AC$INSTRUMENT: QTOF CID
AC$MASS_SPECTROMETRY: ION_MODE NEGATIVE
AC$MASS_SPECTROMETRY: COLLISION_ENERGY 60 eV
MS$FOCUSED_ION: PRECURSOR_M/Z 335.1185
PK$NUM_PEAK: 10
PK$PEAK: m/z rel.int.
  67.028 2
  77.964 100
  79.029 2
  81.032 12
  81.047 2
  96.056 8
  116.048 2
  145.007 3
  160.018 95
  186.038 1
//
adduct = [M-H]-
formula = C15H20N4O3S
smiles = COc1ccccc1N1CCC(NS(=O)(=O)c2ccnn2C)C1
